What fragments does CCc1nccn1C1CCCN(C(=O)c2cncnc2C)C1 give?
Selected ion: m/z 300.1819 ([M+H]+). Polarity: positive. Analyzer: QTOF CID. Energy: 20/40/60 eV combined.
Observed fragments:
+++ (above 30% of base peak) | 121.0401 [C6H5N2O+] 204.1138 [C11H14N3O+] 300.1825 [C16H22N5O+]
++ (5-30%) | 66.0339 [C4H4N+] 93.0448 [C5H5N2+]
+ (below 5%) | 84.0806 [C5H10N+] 97.0761 [C5H9N2+] 150.0659 [C7H8N3O+]
